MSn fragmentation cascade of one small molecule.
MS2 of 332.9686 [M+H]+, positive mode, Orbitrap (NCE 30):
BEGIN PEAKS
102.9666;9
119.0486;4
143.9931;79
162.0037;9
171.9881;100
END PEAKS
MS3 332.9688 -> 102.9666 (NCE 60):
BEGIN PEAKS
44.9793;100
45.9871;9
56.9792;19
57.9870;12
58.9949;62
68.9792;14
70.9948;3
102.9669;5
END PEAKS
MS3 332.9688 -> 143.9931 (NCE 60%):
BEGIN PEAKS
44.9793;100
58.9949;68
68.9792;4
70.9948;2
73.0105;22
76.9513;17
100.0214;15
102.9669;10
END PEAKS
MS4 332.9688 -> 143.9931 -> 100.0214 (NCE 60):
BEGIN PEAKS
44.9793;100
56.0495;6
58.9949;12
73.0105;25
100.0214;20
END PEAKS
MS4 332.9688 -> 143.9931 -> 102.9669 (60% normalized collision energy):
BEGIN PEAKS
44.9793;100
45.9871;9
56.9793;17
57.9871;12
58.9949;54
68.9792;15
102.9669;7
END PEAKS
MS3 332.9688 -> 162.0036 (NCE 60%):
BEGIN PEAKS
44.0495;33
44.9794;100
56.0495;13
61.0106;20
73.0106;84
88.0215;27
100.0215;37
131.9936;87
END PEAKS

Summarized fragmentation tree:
C12H11Cl2N2OS2+ -(C7H5Cl2NO)-> C5H6NS2+ -(CS)-> C4H6NS+
C12H11Cl2N2OS2+ -(C7H5Cl2NO)-> C5H6NS2+ -(C2H3N)-> C3H3S2+
Which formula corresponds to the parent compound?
C12H10Cl2N2OS2
What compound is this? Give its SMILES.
Cc1csc(SCC(=O)Nc2c(Cl)cccc2Cl)n1
State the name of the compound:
N-(2,6-dichlorophenyl)-2-[(4-methyl-1,3-thiazol-2-yl)sulfanyl]acetamide
